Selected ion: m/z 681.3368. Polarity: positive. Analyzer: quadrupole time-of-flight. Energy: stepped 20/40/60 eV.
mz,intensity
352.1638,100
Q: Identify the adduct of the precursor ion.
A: [2M+Na]+
Q: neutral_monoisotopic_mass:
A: 329.1739
Q: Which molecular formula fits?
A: C18H23N3O3
